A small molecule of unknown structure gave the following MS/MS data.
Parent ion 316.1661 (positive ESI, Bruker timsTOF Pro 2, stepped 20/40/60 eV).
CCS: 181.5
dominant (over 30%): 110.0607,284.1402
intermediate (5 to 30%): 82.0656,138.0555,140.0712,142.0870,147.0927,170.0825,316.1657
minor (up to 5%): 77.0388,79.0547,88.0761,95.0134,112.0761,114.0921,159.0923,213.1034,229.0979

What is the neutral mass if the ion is [M+H]+? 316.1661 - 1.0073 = 315.1588 Da.
Of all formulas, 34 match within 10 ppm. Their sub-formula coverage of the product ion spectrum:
C10H21N9OS -0.5 ppm, 89%
C17H21N3O3 +1.7 ppm, 100%
C12H22ClN7O +4.4 ppm, 89%
C11H22N7O2P +5.0 ppm, 96%
C10H18FN9O2 +6.6 ppm, 96%
Formula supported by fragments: C17H21N3O3, +1.7 ppm, RDBE 9.
Main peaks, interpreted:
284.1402 C16H18N3O2+, loss of methanol (CH4O)
147.0927 C9H11N2+, loss of C8H11NO3
142.0870 C7H12NO2+, loss of C10H10N2O
140.0712 C7H10NO2+, loss of C10H12N2O
110.0607 C6H8NO+, loss of C11H14N2O2
88.0761 C4H10NO+, loss of C13H12N2O2
82.0656 C5H8N+, loss of C12H14N2O3
The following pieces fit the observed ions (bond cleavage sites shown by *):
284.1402 *CCN1CC(c2nc(-c3ccc(CC)cc3)no2)CC1=O
142.0870 *C1CC(=O)N(CCOC)C1
140.0712 *C1CC(=O)N(CCOC)C1
110.0607 *CCN1CC(*)CC1=O
Answer: C17H21N3O3, CCc1ccc(-c2noc(C3CC(=O)N(CCOC)C3)n2)cc1
